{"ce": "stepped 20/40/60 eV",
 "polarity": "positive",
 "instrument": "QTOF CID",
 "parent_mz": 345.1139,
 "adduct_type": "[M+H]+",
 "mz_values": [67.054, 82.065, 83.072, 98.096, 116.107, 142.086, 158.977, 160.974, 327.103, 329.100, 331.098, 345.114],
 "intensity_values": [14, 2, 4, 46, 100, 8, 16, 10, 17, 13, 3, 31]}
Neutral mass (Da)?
344.1058
Report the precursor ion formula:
C16H23Cl2N2O2+
What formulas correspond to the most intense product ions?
327.103 C16H21Cl2N2O+; 158.977 C7H5Cl2+; 142.086 C7H12NO2+; 116.107 C6H14NO+; 98.096 C6H12N+; 83.072 C5H9N+; 67.054 C5H7+
Fragment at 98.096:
C6H12N+
Formula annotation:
C16H22Cl2N2O2
double_bond_equivalents:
6
Substructures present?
alcohol, urea, benzene ring, aryl chloride
Candidate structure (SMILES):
CN(CC1CC(O)C1)C(=O)NCCCc1ccc(Cl)cc1Cl
